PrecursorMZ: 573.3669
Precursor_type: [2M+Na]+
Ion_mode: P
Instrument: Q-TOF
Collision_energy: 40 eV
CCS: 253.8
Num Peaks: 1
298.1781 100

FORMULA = C17H25NO2
FRAGMENTS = 298.1781 C17H25NNaO2+
